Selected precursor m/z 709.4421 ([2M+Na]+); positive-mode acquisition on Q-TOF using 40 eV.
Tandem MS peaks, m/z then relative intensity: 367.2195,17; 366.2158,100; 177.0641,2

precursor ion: C40H58N6NaO4+
formula: C20H29N3O2
smiles: N(C(=O)N1CCC(CCc2ccccc2)CC1)C1CCCCNC1=O
